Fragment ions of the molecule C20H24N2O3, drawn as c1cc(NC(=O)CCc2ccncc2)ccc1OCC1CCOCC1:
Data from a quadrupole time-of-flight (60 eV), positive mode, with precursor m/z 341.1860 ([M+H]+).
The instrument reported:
[
mz[134.0604] = 3
mz[109.0526] = 14
mz[106.0653] = 100
mz[93.0577] = 4
mz[80.0500] = 3
mz[79.0543] = 3
mz[78.0348] = 4
mz[77.0390] = 6
]
CCS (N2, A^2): 187.4
